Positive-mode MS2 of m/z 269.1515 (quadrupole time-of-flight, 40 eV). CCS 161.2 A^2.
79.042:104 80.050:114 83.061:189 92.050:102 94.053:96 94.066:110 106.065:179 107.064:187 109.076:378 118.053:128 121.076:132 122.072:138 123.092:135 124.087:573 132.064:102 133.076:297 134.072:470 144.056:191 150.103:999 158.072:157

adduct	[M+H]+
neutral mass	268.1436
candidate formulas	C14H16N6 (+2.2 ppm), C18H20O2 (-7.9 ppm), C10H22ClFN4O (-8.9 ppm); 17 CHNOPSFCl formulas within 10 ppm
formula	C14H16N6
fragments	158.072 C9H8N3+, 150.103 C8H12N3+, 144.056 C8H6N3+, 134.072 C7H8N3+, 133.076 C8H9N2+, 124.087 C6H10N3+, 109.076 C6H9N2+, 106.065 C7H8N+
smiles	Cc1nn(C)c2c1CC(Nc1ncccc1C#N)CN2
